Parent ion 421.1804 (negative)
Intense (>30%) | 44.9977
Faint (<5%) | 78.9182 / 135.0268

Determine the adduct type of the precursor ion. [M+HCOO]-. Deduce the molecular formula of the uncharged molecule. C20H28N2O3S. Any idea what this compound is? N-CYCLOHEXYL-2-(MORPHOLINE-4-CARBONYL)-4,5,6,7-TETRAHYDRO-1-BENZOTHIOPHENE-5-CARBOXAMIDE. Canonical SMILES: O=C(NC1CCCCC1)C1CCc2sc(C(=O)N3CCOCC3)cc2C1. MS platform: Orbitrap ID-X. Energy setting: NCE 60%.
